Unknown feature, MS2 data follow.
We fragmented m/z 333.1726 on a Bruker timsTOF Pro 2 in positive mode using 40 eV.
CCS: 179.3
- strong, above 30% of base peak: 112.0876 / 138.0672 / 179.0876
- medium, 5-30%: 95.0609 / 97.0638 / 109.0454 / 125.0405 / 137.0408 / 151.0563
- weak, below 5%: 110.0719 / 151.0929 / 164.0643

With [M+H]+ as the ion type, we get M = 333.1726 - 1.0073 = 332.1653.
Elemental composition C17H21FN4O2 (+1.4 ppm, RDBE 9), picked from 40 formulas within 10 ppm.
Here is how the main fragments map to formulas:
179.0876 C11H12FO+, loss of C6H10N4O
151.0563 C9H8FO+, loss of C8H14N4O
137.0408 C8H6FO+, loss of C9H16N4O
125.0405 C7H6FO+, loss of C10H16N4O
112.0876 C5H10N3+, loss of C12H12FNO2
109.0454 C7H6F+, loss of C10H16N4O2; fluorobenzyl
97.0638 C6H9O+, loss of C11H13FN4O
Proposed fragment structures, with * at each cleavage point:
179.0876 *C1CC(C)(C)Oc2cc(F)ccc21
151.0563 *c1ccc(F)cc1OC(*)(C)C
112.0876 *Nc1cc(C)nn1C
Output: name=3-(1,3-dimethyl-1H-pyrazol-5-yl)-1-(7-fluoro-2,2-dimethyl-3,4-dihydro-2H-1-benzopyran-4-yl)urea; formula=C17H21FN4O2; smiles=Cc1cc(NC(=O)NC2CC(C)(C)Oc3cc(F)ccc32)n(C)n1
